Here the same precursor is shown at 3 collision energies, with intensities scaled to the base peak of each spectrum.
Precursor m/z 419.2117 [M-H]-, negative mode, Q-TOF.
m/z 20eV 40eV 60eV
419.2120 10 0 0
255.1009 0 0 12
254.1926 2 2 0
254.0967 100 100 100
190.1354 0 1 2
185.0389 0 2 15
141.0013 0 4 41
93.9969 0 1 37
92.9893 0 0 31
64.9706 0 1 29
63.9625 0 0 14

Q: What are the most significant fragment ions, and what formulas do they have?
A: 254.0967 C11H16N3O2S-; 185.0389 C7H9N2O2S-; 141.0013 C6H5O2S-; 93.9969 CH4NO2S-; 92.9893 CH3NO2S-; 64.9706 HO2S-; 63.9625 O2S-
Q: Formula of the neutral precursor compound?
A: C21H32N4O3S
Q: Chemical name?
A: N-(2-{bicyclo[2.2.1]heptan-2-yl}ethyl)-4-[2-(methylsulfamoyl)phenyl]piperazine-1-carboxamide
Q: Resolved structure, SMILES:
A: O=C(NCCC1CC2CCC1C2)N1CCN(c2ccccc2S(=O)(=O)NC)CC1
